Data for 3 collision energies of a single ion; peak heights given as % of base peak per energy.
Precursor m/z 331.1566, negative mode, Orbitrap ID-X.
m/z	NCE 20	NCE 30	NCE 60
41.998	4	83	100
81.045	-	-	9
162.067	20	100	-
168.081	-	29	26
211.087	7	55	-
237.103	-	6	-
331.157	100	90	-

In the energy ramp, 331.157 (C20H19N4O-) starts as the base peak and 41.998 (CNO-) ends as it.
1. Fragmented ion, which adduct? [M-H]-
2. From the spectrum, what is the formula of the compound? C20H20N4O
3. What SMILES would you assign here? O=C(NC1CCc2nc[nH]c2C1)c1cc(C2CC2)nc2ccccc12
